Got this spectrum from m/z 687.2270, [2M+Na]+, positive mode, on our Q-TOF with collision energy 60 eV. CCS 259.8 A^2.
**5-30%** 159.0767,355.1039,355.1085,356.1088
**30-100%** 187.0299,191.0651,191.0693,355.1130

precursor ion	C34H40N4NaO6S2+
formula	C17H20N2O3S
rdbe	9
groups	carboxylic acid, amide, benzene ring, thiazole
smiles	N(C(=O)CC1(CC(=O)O)CCCC1)c1nc2ccc(C)cc2s1
name	2-(1-{[(6-methyl-1,3-benzothiazol-2-yl)carbamoyl]methyl}cyclopentyl)acetic acid
